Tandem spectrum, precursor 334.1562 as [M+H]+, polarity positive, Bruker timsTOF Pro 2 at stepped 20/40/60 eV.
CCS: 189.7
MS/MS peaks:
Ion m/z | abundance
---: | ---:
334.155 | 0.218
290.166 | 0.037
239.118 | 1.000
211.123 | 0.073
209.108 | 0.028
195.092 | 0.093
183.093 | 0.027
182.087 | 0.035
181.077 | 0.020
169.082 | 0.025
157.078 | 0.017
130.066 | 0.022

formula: C20H19N3O2
groups: ester, benzene ring, pyridine, pyrazole
smiles: O=C(Oc1cccnc1)c1nn(-c2ccccc2)c2c1CCCCC2
